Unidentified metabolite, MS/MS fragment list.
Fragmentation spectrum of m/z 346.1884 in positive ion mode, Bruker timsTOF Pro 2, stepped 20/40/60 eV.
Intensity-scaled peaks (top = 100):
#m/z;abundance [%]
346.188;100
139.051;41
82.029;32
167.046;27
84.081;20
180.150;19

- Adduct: [M+H]+
- Empirical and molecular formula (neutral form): C17H23N5O3
- Best-matching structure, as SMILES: Cc1cc(C)n(C2CCCN(C(=O)Cn3ccc(=O)n(C)c3=O)C2)n1
